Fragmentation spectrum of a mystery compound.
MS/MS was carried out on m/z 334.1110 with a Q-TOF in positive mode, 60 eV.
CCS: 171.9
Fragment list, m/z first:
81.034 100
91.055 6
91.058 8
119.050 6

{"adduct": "[M+H]+", "formula": "C17H19NO4S", "smiles": "Cc1ccccc1C(=O)N(Cc1ccco1)C1CCS(=O)(=O)C1"}
